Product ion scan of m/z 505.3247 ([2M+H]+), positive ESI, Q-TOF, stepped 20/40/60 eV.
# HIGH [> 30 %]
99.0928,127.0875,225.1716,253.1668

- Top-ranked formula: C12H20N4O2
- Which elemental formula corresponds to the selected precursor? C24H41N8O4+
- In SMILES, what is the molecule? CC1C(=O)NCCN1Cc1nnc(C(C)(C)C)o1
